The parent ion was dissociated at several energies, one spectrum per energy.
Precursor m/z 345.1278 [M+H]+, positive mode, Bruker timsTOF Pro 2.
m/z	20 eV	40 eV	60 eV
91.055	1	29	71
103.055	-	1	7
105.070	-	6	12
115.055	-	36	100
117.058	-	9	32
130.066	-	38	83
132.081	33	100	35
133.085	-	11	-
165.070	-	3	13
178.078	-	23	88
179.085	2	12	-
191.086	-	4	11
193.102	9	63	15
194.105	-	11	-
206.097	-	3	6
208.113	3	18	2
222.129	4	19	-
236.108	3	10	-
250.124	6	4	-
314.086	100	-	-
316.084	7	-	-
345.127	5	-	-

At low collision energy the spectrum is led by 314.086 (C17H16NO3S+); at high energy, 115.055 (C9H7+) takes over.
{"fragments": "314.086 C17H16NO3S+; 222.129 C16H16N+; 208.113 C15H14N+; 193.102 C15H13+; 191.086 C15H11+; 178.078 C14H10+; 165.070 C13H9+; 132.081 C9H10N+", "formula": "C18H20N2O3S", "smiles": "C1c2ccccc2C(c2ccccc2)CN1C(=O)CS(=O)(=O)NC"}
